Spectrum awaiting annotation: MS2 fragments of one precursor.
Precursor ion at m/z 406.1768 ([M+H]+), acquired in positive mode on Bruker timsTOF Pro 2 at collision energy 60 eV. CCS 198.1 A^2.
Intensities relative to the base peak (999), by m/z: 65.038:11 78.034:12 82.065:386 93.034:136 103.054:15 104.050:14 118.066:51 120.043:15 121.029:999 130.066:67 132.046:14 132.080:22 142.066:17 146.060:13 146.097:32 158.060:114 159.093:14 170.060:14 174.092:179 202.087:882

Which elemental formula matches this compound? C23H23N3O4
Can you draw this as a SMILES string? O=C(NC(Cc1c[nH]c2ccccc12)C(=O)O)c1ccc(N2CCCCC2=O)cc1
